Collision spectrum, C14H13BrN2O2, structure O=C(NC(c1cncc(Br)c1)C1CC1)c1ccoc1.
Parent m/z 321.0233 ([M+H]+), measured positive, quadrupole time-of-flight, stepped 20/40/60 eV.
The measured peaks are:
95.0136[59] C5H3O2+
116.0497[4] C8H6N+
129.0575[4] C9H7N+
130.0658[18] C9H8N+
157.9604[11] C5H5BrN+
194.9686[9] C8H6BrN+
207.9757[8] C9H7BrN+
209.9927[15] C9H9BrN+
321.0244[100] C14H14BrN2O2+
